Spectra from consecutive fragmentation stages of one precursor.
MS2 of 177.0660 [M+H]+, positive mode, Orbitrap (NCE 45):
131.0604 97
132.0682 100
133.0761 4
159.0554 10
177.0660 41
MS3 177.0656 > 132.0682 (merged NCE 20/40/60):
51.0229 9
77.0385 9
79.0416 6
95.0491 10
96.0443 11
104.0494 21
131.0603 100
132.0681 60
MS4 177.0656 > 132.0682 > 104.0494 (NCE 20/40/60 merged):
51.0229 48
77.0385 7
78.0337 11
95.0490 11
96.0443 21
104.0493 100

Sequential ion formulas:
C9H9N2O2+ -(CHO2)-> C8H8N2+ -(CH2N)-> C7H6N+
1. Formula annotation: C9H8N2O2
2. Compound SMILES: c1cc2c(CC(=O)O)c[nH]c2cn1
